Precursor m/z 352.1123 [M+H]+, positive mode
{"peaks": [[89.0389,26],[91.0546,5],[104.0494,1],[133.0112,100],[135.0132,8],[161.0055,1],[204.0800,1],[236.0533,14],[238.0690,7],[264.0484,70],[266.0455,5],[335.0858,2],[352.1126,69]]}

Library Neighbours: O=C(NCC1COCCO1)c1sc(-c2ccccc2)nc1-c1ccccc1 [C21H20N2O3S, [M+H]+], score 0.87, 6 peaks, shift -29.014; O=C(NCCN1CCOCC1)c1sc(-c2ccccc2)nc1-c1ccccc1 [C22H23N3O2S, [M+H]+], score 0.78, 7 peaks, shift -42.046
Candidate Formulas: C19H17N3O2S (+2.5 ppm), C18H19ClFNO3 (+3.6 ppm), C12H14FN9OS (+6.9 ppm), C14H15F2N7S (-7.8 ppm), C12H18FN3O8 (-7.9 ppm); 95 CHNOPSFCl formulas within 10 ppm
Formula: C19H17N3O2S
Rdbe: 13
Smiles: CN(CC(N)=O)C(=O)c1sc(-c2ccccc2)nc1-c1ccccc1
Instrument: Bruker timsTOF Pro 2
Collision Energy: stepped 20/40/60 eV
Ccs: 183.1
